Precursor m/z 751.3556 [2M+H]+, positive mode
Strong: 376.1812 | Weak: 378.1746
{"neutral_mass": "375.1729", "formula": "C18H25N5O2S", "instrument": "Bruker timsTOF Pro 2", "collision_energy": "20 eV", "ccs": "285.1"}
